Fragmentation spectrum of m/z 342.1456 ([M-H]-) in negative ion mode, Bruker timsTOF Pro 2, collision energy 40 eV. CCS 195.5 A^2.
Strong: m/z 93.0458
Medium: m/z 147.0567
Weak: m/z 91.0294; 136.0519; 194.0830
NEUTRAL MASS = 343.1532
CANDIDATE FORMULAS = C18H21N3O4 (-1.0 ppm), C14H28F2NO2PS (-5.1 ppm), C10H22FN5O7 (+7.4 ppm); 52 CHNOPSFCl formulas within 10 ppm
FORMULA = C18H21N3O4
RDBE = 10
GROUPS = amide, methoxy, benzene ring, pyridine
SMILES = COc1cc(C(=O)NCCC(=O)Nc2ccccn2)cc(OC)c1C
